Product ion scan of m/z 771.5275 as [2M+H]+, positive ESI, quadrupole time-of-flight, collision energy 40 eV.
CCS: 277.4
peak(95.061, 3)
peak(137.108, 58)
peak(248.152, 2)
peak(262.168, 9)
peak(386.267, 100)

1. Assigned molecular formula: C20H31N7O
2. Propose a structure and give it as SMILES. CNC(=O)c1nc(C)c(C)c(N2CCC(NCc3cn(C(C)C)nc3C)C2)n1
